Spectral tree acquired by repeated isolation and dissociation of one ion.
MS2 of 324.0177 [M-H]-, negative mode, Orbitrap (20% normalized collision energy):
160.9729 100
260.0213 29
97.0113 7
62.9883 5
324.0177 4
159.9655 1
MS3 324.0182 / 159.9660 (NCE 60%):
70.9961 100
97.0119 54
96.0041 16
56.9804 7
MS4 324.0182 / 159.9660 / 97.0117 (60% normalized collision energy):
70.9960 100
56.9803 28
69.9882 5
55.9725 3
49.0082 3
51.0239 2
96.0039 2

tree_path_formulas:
C11H12F2NO4S2-, minus C6H8F2NO2 gives C5H4O2S2-
1. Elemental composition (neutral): C11H13F2NO4S2
2. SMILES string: Cc1ccsc1S(=O)(=O)N1CCC(C(=O)O)C(F)(F)C1
